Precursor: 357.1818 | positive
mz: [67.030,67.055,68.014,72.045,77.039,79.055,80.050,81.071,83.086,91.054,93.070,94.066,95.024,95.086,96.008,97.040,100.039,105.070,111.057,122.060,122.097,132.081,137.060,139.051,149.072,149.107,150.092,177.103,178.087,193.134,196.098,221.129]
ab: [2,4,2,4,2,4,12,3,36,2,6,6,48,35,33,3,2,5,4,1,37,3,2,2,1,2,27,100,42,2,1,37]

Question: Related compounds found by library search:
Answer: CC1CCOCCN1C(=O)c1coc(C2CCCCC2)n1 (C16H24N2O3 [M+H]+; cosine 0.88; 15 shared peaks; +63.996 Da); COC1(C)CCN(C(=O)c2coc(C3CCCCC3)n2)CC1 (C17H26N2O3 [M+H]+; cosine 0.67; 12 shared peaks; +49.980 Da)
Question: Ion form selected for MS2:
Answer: [M+H]+
Question: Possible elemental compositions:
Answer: C20H24N2O4 (+2.6 ppm), C12H28N4O6S (+4.4 ppm), C15H24F4N2O3 (+6.2 ppm), C10H26Cl2N10 (+7.4 ppm); 57 CHNOPSFCl formulas within 10 ppm
Question: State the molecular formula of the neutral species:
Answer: C20H24N2O4
Question: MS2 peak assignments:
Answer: 178.087 C10H12NO2+, 177.103 C10H13N2O+, 95.024 C4H3N2O+
Question: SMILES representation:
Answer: C1CCCC(c2nc(C(=O)N3CCOc4cc(OC)ccc4C3)co2)C1
Question: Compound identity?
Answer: 4-(2-cyclohexyl-1,3-oxazole-4-carbonyl)-8-methoxy-2,3,4,5-tetrahydro-1,4-benzoxazepine
Question: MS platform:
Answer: Bruker timsTOF Pro 2
Question: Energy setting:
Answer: 60 eV
Question: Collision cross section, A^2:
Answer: 189.4
